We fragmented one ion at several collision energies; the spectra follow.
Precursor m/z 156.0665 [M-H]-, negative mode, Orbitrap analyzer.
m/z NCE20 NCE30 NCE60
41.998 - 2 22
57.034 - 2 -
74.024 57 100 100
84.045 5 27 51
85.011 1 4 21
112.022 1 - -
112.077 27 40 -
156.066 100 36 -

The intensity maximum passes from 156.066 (C7H10NO3-) at low energy to 74.024 (C2H4NO2-) at high energy.
Which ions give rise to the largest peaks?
112.077 C6H10NO-, 84.045 C4H6NO-, 74.024 C2H4NO2-, 41.998 CNO-
Formula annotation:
C7H11NO3
Report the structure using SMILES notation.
C(=O)(O)CNC(=O)C1CCC1
